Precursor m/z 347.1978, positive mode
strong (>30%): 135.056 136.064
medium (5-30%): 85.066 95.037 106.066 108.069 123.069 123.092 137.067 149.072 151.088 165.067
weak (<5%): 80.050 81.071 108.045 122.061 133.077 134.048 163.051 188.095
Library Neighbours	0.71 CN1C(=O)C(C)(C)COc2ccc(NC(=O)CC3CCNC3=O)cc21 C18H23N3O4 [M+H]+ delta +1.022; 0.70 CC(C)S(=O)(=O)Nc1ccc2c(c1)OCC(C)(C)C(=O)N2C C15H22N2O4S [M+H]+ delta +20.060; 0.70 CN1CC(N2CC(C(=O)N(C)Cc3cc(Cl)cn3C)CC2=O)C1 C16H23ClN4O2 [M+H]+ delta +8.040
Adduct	[M+H]+
Neutral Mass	346.1893
Candidate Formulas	C22H25F3 (-0.9 ppm), C18H31ClO4 (-1.6 ppm), C19H32ClFS (+2.3 ppm), C19H26N2O4 (+3.7 ppm), C15H30F3O3P (+5.9 ppm); 39 CHNOPSFCl formulas within 10 ppm
Formula	C19H26N2O4
Fragments	165.067 C8H9N2O2+; 151.088 C8H11N2O+; 136.064 C7H8N2O+; 135.056 C7H7N2O+; 123.069 C7H9NO+; 108.069 C6H8N2+; 106.066 C7H8N+; 85.066 C5H9O+
Groups	amide, lactam, benzene ring
Smiles	CN1C(=O)C(C)(C)COc2ccc(NC(=O)CC3CCCCO3)cc21
Instrument	Bruker timsTOF Pro 2
Collision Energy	60 eV
Ccs	190.4
